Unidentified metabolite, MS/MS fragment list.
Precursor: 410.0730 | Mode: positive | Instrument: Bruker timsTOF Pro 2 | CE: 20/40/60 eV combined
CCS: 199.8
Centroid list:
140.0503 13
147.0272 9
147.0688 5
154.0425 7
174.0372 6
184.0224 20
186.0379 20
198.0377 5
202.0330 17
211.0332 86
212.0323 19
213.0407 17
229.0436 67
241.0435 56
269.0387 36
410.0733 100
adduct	[M+H]+
formula	C21H16ClN3O2S
smiles	Cc1ccc(Cl)cc1NC(=O)Cn1cnc2scc(-c3ccccc3)c2c1=O
